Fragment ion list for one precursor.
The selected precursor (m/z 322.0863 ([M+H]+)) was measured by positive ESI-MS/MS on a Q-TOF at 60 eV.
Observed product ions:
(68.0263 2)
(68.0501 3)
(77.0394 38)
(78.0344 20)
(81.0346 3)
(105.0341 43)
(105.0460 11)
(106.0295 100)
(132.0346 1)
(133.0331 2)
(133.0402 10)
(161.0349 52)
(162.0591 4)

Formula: C14H15N3O4S
Smiles: S1(=O)(=O)CCC2CN(C(=O)c3cc(-c4ccco4)[nH]n3)CC21
